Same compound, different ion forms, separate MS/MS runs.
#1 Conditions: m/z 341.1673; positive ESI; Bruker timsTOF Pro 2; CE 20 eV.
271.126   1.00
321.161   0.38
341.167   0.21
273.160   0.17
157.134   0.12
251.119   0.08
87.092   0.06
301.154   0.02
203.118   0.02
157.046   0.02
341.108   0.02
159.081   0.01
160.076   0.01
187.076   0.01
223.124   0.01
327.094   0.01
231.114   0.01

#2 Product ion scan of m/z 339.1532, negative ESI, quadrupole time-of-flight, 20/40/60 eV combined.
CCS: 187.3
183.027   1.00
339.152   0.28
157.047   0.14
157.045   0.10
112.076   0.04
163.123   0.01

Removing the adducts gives 340.1600 from 341.1673 as [M+H]+, 340.1605 from 339.1532 as [M-H]-.
FORMULA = C17H22F2N2O3
FRAGMENTS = from the [M+H]+ precursor, 321.161 C17H22FN2O3+, 273.160 C16H21N2O2+, 271.126 C13H17F2N2O2+, 251.119 C13H16FN2O2+, 157.134 C8H17N2O+
SMILES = CC(C)C(=O)N1CCN(C(=O)Cc2cccc(OC(F)F)c2)CC1
